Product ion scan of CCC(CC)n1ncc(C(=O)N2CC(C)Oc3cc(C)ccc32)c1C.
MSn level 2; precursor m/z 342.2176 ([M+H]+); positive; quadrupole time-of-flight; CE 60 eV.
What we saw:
Low abundance, <5%: m/z 77.039, 94.066, 185.072
Less abundant, 5-30%: m/z 107.050, 120.082, 134.061, 147.070, 149.085, 162.092, 164.108
Abundant, >30%: m/z 109.040
Ion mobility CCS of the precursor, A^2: 185.4
